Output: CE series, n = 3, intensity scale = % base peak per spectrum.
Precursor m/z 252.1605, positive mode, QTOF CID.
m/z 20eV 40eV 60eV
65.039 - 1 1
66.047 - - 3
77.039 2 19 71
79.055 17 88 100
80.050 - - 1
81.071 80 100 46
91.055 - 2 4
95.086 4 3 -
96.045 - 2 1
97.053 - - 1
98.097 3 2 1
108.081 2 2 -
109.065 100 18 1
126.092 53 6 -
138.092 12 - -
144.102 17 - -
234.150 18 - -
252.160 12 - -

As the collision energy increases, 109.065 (C7H9O+) gives way to 79.055 (C6H7+) as the dominant ion.
- Ion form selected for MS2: [M+H]+
- What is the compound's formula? C14H21NO3
- SMILES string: O=C(O)C(CNC(=O)C1CC2(CC2)C1)CC1CC1
